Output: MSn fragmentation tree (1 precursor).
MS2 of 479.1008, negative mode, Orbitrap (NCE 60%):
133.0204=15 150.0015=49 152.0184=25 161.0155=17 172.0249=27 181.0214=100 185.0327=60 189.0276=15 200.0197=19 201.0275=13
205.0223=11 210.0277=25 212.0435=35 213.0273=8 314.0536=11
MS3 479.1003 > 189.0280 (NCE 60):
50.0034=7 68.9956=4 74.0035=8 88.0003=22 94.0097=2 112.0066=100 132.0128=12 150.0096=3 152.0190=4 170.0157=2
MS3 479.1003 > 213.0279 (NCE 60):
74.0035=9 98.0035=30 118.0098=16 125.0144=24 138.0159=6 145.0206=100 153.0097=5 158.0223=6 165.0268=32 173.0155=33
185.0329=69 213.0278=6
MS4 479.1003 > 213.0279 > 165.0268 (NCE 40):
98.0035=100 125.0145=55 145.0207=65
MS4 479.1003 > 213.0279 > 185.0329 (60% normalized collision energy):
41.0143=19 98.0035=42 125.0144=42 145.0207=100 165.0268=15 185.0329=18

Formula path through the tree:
C21H18F3N4O4S- -(C14H14N2O3S)-> C7H4F3N2O-
C21H18F3N4O4S- -(C12H14N2O3S)-> C9H4F3N2O- -(CHFO)-> C8H3F2N2-
C21H18F3N4O4S- -(C12H14N2O3S)-> C9H4F3N2O- -(CO)-> C8H4F3N2-
adduct: [M-H]-
formula: C21H19F3N4O4S
smiles: FC(F)(F)c1ccc(NCCNC(=O)c2ccccc2SCc2cc(C)no2)c([N+](=O)[O-])c1
